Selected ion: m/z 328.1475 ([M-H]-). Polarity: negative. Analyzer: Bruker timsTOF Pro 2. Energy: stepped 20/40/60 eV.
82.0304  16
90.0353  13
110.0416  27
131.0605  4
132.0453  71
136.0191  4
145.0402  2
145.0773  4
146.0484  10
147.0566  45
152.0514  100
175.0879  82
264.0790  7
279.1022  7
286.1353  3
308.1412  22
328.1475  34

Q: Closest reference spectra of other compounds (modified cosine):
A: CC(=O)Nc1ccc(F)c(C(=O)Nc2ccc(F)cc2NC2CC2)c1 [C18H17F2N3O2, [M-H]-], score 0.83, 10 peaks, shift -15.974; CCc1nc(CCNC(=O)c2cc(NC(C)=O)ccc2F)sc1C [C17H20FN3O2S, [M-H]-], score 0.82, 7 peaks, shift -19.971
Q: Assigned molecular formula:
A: C18H20FN3O2
Q: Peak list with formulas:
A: 175.0879 C10H11N2O-, 152.0514 C8H7FNO-, 147.0566 C8H7N2O-, 132.0453 C8H6NO-, 110.0416 C6H5FN-
Q: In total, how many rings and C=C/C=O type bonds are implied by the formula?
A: 10
Q: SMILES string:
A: CCNc1cc(C)ccc1NC(=O)c1cc(NC(C)=O)ccc1F
